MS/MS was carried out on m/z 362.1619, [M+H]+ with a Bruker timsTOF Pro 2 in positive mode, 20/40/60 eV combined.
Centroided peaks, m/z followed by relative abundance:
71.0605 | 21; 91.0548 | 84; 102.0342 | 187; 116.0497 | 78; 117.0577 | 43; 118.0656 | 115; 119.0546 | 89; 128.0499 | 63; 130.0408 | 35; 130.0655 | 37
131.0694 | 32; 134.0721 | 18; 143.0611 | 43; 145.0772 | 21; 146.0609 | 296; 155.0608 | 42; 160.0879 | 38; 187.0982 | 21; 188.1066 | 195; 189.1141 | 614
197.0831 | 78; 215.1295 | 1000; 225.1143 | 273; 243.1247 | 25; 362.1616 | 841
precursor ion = C20H20N5O2+
formula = C20H19N5O2
rdbe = 14
groups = amide, nitrile, benzene ring
smiles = CCc1n[nH]c(-c2ccccc2NC(=O)C(C)Oc2ccc(C#N)cc2)n1
